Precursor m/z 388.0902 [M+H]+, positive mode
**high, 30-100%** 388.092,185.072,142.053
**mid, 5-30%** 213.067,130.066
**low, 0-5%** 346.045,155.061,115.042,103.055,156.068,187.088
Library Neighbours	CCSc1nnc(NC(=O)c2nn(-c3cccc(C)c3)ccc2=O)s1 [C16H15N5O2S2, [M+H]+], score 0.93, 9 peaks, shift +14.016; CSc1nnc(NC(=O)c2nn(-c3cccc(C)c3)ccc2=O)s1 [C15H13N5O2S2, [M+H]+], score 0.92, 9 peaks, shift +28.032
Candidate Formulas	C17H17N5O2S2 (+1.4 ppm), C8H21Cl2F2N7O2S (+1.7 ppm), C14H16ClF2N7S (-3.9 ppm), C15H14N7O4P (-4.0 ppm), C14H23Cl2NO7 (-5.8 ppm); 170 CHNOPSFCl formulas within 10 ppm
Formula	C17H17N5O2S2
Fragments	346.045 C14H12N5O2S2+; 213.067 C12H9N2O2+; 185.072 C11H9N2O+; 142.053 C9H6N2+
Smiles	CCCSc1nnc(NC(=O)c2nn(-c3cccc(C)c3)ccc2=O)s1
Name	1-(3-methylphenyl)-4-oxo-N-[5-(propylsulfanyl)-1,3,4-thiadiazol-2-yl]-1,4-dihydropyridazine-3-carboxamide
Instrument	Bruker timsTOF Pro 2
Collision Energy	stepped 20/40/60 eV
Ccs	197.1
